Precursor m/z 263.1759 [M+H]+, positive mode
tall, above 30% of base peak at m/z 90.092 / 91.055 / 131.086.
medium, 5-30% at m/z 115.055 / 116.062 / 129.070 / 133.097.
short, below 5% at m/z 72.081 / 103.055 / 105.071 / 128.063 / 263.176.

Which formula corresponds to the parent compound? C15H22N2O2. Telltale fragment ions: 91.055 = benzyl/tropylium. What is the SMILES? CCC(CO)NC(=O)NC1CCc2c(C)cccc21. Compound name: 3-[(2S)-1-hydroxybutan-2-yl]-1-(4-methyl-2,3-dihydro-1H-inden-1-yl)urea. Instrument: Bruker timsTOF Pro 2. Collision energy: stepped 20/40/60 eV. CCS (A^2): 159.5.
